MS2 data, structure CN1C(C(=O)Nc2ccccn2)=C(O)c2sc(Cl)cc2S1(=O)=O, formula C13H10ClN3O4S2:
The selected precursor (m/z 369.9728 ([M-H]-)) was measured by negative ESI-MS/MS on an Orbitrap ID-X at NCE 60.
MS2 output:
175.9803	7
170.9542	63
151.9803	6
150.0010	100	C7H4NOS-
134.9777	17
122.0063	9
120.9985	4
116.9565	9	C4H2ClS-
94.9955	40
93.0452	54	C5H5N2-
80.9798	7	C4HS-
56.9799	12
